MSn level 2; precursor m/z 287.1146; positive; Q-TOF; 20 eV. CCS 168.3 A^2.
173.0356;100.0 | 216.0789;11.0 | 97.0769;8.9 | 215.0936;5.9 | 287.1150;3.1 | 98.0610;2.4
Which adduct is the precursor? [M+H]+. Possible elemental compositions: C14H14N4O3 (+2.6 ppm), C13H18O7 (+7.2 ppm), C11H18N4O3S (-9.2 ppm); 32 CHNOPSFCl formulas within 10 ppm. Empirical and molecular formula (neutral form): C14H14N4O3. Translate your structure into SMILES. O=C1CCN(C(=O)c2ccc(-c3ncon3)cc2)CCN1.
